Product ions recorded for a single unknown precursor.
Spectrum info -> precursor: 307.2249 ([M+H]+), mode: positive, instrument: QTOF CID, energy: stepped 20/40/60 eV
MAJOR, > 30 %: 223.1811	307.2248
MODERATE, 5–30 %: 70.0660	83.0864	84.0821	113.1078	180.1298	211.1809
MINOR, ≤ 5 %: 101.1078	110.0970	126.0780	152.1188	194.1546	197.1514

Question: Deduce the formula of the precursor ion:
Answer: C15H27N6O+
Question: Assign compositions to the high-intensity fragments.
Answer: 223.1811 C13H23N2O+, 211.1809 C12H23N2O+, 197.1514 C8H17N6+, 194.1546 C12H20NO+, 113.1078 C6H13N2+, 84.0821 C5H10N+, 83.0864 C6H11+, 70.0660 C4H8N+
Question: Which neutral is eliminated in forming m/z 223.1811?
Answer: C2H4N4
Question: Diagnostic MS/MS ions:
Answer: 84.0821 = tetrahydropyridinium (piperidine type)
Question: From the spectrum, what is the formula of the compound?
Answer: C15H26N6O
Question: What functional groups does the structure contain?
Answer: amide, tertiary amine, piperidine
Question: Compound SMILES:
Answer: Cn1nnc(CN2CCC(NC(=O)C3CCCCC3)CC2)n1
